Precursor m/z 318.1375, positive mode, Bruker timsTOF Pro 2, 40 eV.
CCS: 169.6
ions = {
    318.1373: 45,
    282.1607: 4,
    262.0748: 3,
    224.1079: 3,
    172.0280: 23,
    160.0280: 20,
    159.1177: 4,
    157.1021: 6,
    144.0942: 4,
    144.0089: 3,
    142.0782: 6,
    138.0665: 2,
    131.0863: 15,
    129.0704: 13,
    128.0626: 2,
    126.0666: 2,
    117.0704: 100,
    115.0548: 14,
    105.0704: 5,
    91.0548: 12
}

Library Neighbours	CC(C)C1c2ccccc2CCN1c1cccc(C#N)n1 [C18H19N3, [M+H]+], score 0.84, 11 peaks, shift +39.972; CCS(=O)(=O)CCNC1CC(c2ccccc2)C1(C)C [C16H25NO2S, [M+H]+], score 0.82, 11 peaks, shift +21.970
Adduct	[M+H]+
Candidate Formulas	C17H20ClN3O (+2.3 ppm), C15H19N5OS (-2.5 ppm), C9H24ClN5O3S (+4.4 ppm), C12H20ClF4N3 (+6.4 ppm); 42 CHNOPSFCl formulas within 10 ppm
Formula	C17H20ClN3O
Fragments	172.0280 C6H7ClN3O+, 160.0280 C5H7ClN3O+, 131.0863 C10H11+, 117.0704 C9H9+, 115.0548 C9H7+
Diagnostic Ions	91.0548 = benzyl/tropylium
Smiles	Cn1ncc(N2CCc3ccccc3C(C)(C)C2)c(Cl)c1=O
